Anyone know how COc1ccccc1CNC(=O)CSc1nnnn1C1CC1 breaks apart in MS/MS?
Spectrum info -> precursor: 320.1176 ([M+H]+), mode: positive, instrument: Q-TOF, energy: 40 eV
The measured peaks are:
Product m/z: 121.0653; 93.0700; 91.0546; 77.0387; 65.0388
Rel. Int.: 616; 130; 999; 20; 20
ann: C8H9O+; C7H9+; C7H7+; C6H5+; C5H5+
